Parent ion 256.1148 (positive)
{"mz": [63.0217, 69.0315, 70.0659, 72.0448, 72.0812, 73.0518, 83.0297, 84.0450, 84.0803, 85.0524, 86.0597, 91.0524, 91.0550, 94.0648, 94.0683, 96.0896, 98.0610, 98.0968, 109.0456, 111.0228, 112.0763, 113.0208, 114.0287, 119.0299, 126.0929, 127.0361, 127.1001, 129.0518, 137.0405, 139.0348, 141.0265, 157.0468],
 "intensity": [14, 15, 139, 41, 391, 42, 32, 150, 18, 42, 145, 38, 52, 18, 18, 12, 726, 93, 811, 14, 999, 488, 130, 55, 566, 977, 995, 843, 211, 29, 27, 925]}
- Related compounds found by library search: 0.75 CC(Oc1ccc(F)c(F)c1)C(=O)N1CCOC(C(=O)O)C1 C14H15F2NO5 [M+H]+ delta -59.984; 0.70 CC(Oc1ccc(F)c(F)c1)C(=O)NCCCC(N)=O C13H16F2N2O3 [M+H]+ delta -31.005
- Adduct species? [M+H]+
- Formula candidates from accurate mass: C13H15F2NO2 (+1.7 ppm), C16H17NS (-2.5 ppm), C8H16ClF2N5 (+5.1 ppm), C13H18FNOS (-7.0 ppm), C8H18FN3O3S (+8.8 ppm); 15 CHNOPSFCl formulas within 10 ppm
- Molecular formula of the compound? C13H15F2NO2
- Identify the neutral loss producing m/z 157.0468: C5H9NO
- Tentative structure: CC(Oc1ccc(F)c(F)c1)C(=O)NCC1CC1
- Instrument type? Bruker timsTOF Pro 2
- Which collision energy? 40 eV
- Collision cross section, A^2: 157.3
